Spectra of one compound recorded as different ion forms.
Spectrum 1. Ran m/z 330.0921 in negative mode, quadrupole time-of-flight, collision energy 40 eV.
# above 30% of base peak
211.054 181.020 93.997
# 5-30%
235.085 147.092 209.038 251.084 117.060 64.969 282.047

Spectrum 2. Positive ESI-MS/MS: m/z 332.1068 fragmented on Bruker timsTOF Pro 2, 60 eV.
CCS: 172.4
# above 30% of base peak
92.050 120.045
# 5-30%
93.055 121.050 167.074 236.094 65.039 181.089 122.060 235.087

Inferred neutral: 331.0994 from 330.0921 as [M-H]-, 331.0995 from 332.1068 as [M+H]+
- what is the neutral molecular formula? C16H17N3O3S
- Which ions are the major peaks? from the [M+H]+ precursor, 236.094 C15H12N2O+; 235.087 C15H11N2O+; 122.060 C7H8NO+; 120.045 C7H6NO+; 92.050 C6H6N+
- State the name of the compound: N-methyl-1-(6-methylpyridine-3-carbonyl)-2,3-dihydro-1H-indole-6-sulfonamide
- What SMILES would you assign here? CNS(=O)(=O)c1ccc2c(c1)N(C(=O)c1ccc(C)nc1)CC2
